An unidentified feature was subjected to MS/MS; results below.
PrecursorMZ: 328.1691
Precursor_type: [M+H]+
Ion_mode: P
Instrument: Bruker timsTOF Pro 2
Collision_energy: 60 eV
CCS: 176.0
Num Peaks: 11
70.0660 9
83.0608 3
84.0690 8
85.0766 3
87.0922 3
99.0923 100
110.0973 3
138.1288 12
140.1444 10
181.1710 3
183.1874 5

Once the [M+H]+ adduct is accounted for, M = 328.1691 - 1.0073 = 327.1618 Da.
Of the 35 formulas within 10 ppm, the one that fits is C15H25N3O3S (+0.5 ppm, RDBE 5).
Candidate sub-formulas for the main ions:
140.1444 C9H18N+, loss of C6H8N2O3S
138.1288 C9H16N+, loss of C6H10N2O3S
99.0923 C5H11N2+, loss of C10H15NO3S
84.0690 C4H8N2+, loss of C11H18NO3S
70.0660 C4H8N+, loss of C11H18N2O3S
Substructure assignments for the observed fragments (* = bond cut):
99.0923 *CN1CCN(*)CC1
84.0690 *N1CCN(*)CC1
Everything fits O=S(=O)(Cc1ccon1)N1CCN(CCC2CCCC2)CC1, a C15H25N3O3S molecule.
